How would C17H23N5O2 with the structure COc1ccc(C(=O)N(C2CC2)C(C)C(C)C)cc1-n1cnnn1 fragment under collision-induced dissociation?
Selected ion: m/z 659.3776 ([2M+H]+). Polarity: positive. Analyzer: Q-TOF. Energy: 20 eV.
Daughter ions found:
> 30 %:
330.1929
5–30 %:
175.0511; 302.1877
CCS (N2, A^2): 252.9
